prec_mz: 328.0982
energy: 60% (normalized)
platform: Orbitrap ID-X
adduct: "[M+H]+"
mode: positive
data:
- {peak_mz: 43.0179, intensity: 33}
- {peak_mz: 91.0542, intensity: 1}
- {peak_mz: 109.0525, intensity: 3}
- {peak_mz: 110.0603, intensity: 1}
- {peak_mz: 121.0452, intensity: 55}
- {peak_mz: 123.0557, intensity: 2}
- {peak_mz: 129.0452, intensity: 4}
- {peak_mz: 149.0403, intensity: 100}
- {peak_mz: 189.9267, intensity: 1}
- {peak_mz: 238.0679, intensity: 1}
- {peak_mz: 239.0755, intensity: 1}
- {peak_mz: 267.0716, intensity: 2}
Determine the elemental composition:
C18H14FNO4
Which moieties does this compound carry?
lactam; ketone; phenol; benzene ring; aryl fluoride
Inferred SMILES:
CC(=O)C1=C(O)C(=O)N(c2ccc(O)cc2)C1c1cccc(F)c1
